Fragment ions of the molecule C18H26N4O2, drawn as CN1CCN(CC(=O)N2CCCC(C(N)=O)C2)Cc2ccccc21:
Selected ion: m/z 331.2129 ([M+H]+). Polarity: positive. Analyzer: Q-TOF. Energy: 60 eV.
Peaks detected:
m/z 132.0809 ... 100 "C9H10N+", 134.0973 ... 91 "C9H12N+", 131.0729 ... 71 "C9H9N+", 117.0589 ... 44 "C8H7N+", 118.0659 ... 39 "C8H8N+", 130.0661 ... 33 "C9H8N+", 91.0553 ... 27 "C7H7+", 144.0816 ... 23 "C10H10N+".
Ion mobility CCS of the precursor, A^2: 179.4
